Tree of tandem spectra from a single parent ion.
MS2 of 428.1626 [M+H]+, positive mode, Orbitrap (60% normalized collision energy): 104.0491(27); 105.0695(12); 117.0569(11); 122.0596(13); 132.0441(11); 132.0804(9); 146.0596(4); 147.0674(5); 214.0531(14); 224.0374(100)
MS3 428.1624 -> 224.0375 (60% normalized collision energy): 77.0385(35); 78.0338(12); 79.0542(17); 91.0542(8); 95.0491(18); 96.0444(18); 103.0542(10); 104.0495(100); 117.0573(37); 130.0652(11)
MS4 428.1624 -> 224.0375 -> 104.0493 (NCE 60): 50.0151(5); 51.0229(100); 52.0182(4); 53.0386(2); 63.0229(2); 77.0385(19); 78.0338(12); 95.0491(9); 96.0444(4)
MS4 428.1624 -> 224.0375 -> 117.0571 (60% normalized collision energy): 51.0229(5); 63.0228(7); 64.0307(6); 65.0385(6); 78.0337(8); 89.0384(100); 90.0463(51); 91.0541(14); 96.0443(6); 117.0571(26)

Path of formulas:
C22H26N3O4S+ -(C12H16N2O)-> C10H10NO3S+ -(C3H4O3S)-> C7H6N+
C22H26N3O4S+ -(C12H16N2O)-> C10H10NO3S+ -(C2H3O3S)-> C8H7N+
1. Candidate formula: C22H25N3O4S
2. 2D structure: c1(C(=O)N2CCN(c3ccc(C(C)=O)cc3)CC2)cccc(N2CCCS2(=O)=O)c1
